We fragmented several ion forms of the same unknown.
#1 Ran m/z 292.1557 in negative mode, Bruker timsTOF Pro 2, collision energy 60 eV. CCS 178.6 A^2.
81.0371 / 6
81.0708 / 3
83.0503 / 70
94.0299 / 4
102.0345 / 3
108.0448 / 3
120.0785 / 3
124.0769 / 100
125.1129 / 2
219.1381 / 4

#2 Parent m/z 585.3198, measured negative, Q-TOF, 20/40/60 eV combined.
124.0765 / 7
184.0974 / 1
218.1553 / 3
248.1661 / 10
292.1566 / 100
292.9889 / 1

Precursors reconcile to 293.1630 from 292.1557 as [M-H]-; 293.1635 from 585.3198 as [2M-H]-.
Formula: C16H23NO4
Fragments: from the [2M-H]- precursor, 292.1566 C16H22NO4-, 248.1661 C15H22NO2-, 218.1553 C14H20NO-, 124.0765 C7H10NO-
Smiles: O=C(O)C1CN(C(=O)C2CCC3CC32)CC1C1CCOC1
